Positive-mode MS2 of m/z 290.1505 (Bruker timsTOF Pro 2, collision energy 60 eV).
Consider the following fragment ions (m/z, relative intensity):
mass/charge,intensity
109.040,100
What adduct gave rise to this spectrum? [M+H]+. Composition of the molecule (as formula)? C15H19N3O3. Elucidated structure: COc1ccc(OC(C)CNC(=O)c2cc(C)n[nH]2)cc1. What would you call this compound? N-[2-(4-methoxyphenoxy)propyl]-3-methyl-1H-pyrazole-5-carboxamide.
